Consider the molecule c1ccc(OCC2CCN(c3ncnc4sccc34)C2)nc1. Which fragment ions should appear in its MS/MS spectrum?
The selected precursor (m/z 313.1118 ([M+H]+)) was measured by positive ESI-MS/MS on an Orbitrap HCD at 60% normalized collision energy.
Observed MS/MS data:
55.0542 6
56.0494 3
67.0542 9
96.0443 3
135.0012 12
152.0277 3
164.0277 100
176.0278 3
190.0434 18
201.0481 3
203.0512 2
218.0748 19
